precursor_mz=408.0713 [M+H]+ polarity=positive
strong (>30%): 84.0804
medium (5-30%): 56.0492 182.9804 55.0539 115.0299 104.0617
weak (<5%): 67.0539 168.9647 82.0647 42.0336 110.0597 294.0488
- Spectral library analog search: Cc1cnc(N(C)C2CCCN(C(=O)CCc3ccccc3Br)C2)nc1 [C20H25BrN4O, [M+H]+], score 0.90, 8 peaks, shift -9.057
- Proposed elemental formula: C18H19BrFN3O2
- Class-specific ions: 84.0804 = tetrahydropyridinium (piperidine type)
- how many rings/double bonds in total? 10
- Key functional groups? amide, benzene ring, piperidine, pyrimidine, aryl fluoride, aryl bromide
- Any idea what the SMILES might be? O=C(CCc1ccccc1Br)N1CCC(Oc2ncc(F)cn2)CC1
- MS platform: Orbitrap ID-X
- Which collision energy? NCE 60%
